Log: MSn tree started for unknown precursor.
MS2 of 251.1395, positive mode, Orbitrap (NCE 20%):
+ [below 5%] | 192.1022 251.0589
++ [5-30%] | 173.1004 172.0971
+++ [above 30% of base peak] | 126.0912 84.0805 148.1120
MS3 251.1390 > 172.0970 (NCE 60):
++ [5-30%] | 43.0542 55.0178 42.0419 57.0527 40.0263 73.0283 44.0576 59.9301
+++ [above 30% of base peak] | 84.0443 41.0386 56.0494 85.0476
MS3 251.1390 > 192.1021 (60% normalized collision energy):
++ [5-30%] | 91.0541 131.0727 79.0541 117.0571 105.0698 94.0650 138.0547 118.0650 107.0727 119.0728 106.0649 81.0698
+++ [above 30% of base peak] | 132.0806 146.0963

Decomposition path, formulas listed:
C13H19N2O3+ -(C2H5NO)-> C11H14NO2+
1. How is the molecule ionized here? [M+H]+
2. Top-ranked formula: C13H18N2O3
3. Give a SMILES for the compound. CC(=O)N1CCCCC1c1ccc(C(=O)O)n1C
